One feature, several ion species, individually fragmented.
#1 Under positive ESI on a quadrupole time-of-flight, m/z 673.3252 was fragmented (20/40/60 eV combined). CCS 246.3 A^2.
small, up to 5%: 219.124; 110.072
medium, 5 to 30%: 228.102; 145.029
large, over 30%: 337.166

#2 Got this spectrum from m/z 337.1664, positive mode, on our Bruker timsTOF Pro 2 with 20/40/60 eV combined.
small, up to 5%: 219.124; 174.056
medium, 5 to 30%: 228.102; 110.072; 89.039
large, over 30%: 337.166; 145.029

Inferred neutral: 336.1590 from 673.3252 as [2M+H]+; 336.1591 from 337.1664 as [M+H]+
FORMULA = C19H20N4O2
FRAGMENTS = from the [M+H]+ precursor, 228.102 C14H14NO2+; 145.029 C9H5O2+; 110.072 C5H8N3+; 89.039 C7H5+
NAME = N-[1-(1-benzofuran-2-carbonyl)piperidin-4-yl]-N-methylpyridazin-3-amine
SMILES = CN(c1cccnn1)C1CCN(C(=O)c2cc3ccccc3o2)CC1
